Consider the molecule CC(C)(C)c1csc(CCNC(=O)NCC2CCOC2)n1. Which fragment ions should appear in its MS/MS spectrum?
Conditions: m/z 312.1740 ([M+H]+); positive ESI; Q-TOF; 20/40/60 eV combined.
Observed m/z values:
312.175 20% "C15H26N3O2S+" | 211.091 100% "C10H15N2OS+" | 168.085 58% "C9H14NS+" | 156.084 12% "C8H14NS+" | 155.074 10% | 153.061 21% "C8H11NS+" | 152.054 14% "C8H10NS+" | 141.056 7%
